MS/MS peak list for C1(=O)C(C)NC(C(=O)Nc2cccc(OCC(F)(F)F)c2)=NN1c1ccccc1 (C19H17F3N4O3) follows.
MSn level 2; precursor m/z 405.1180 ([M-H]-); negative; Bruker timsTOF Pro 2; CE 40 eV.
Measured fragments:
strong (>30%): 92.051 [C6H6N-] 188.083 [C10H10N3O-]
medium (5-30%): 67.031 [C3H3N2-] 95.026 117.047 146.061 [C9H8NO-]
weak (<5%): 173.059 215.043
Ion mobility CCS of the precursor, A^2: 200.1
